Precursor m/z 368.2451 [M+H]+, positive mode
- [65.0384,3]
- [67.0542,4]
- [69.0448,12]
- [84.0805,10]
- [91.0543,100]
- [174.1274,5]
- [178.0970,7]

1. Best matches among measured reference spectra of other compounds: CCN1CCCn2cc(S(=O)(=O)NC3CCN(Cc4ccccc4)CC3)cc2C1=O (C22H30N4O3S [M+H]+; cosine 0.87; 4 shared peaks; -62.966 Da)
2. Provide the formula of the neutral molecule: C21H29N5O
3. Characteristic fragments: 91.0543 = benzyl/tropylium; 84.0805 = tetrahydropyridinium (piperidine type)
4. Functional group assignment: tertiary amine, urea, benzene ring, piperidine, imidazole
5. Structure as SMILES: O=C(NC1CCCN(Cc2ccccc2)C1)NC1CCCC1n1ccnc1
6. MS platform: Bruker timsTOF Pro 2
7. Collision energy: 60 eV
8. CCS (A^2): 184.8
